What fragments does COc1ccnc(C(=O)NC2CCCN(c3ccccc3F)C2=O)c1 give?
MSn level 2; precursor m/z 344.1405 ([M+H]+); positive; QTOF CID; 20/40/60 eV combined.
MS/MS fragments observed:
strong (>30%): 164.088 344.141
medium (5-30%): 122.041 108.045 326.131
weak (<5%): 124.057 192.083 95.030 162.072
CCS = 181.1
